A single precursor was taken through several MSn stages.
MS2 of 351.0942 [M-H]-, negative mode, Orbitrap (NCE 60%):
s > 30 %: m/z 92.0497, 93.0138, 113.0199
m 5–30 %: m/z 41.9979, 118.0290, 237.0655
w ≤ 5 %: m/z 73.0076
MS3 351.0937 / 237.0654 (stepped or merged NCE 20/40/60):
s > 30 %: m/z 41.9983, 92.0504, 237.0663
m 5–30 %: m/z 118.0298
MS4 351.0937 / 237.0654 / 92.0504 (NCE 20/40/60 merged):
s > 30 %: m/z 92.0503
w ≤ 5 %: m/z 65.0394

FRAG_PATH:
C20H13F2N2O2-, minus C6H4F2 gives C14H9N2O2-, minus C8H3NO2 gives C6H6N-
Question: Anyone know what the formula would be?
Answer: C20H14F2N2O2
Question: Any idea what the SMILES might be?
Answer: O=C(Nc1ccccc1)c1ccc(NC(=O)c2cc(F)ccc2F)cc1
